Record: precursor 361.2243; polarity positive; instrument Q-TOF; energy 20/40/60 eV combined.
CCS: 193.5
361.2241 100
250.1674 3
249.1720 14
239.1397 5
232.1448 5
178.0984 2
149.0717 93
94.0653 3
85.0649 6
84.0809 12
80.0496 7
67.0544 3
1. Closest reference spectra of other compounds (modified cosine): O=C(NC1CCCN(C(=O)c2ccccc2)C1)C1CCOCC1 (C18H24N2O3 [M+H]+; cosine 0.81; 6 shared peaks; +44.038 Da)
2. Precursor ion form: [M+H]+
3. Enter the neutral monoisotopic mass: 360.2161
4. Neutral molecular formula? C19H28N4O3
5. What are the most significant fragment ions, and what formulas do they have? 249.1720 C13H21N4O+; 149.0717 C8H9N2O+; 85.0649 C5H9O+; 84.0809 C5H10N+; 80.0496 C5H6N+
6. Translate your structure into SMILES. CC1C(NC(=O)C2CCOCC2)CCN1C(=O)c1cc(C2CC2)nn1C
